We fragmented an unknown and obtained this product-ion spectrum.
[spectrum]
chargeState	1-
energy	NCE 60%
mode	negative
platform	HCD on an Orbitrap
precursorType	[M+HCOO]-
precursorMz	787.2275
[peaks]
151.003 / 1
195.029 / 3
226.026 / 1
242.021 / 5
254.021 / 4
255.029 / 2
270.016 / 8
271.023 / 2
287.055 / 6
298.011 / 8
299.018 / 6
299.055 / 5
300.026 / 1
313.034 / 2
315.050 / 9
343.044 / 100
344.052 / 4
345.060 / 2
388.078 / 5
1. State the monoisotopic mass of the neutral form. 742.2320
2. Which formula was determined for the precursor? C34H43O21-
3. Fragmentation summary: 388.078 C19H16O9-; 344.052 C17H12O8-; 343.044 C17H11O8-; 270.016 C14H6O6-; 242.021 C13H6O5-
4. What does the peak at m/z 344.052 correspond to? C17H12O8-
5. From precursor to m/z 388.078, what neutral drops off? C15H27O12
6. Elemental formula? C33H42O19
7. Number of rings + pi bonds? 13
8. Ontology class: Flavonoid glycosides
9. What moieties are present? phenol, alcohol, glycoside, benzene ring
10. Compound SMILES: CC1OC(OCC2OC(Oc3c(-c4ccc(OCCO)c(OCCO)c4)oc4cc(OCCO)cc(O)c4c3=O)C(O)C(O)C2O)C(O)C(O)C1O
11. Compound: Troxerutin
